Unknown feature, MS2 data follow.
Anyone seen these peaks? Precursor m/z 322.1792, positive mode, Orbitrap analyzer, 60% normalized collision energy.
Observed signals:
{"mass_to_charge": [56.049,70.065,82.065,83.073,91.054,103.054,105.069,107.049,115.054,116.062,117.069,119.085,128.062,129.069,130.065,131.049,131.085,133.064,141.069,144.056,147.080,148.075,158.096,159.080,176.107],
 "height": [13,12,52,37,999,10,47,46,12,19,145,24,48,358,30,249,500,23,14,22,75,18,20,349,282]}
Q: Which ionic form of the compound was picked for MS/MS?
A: [M+H]+
Q: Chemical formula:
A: C21H23NO2
Q: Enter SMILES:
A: O=C(CCCc1ccccc1)NCCCc1cc2ccccc2o1
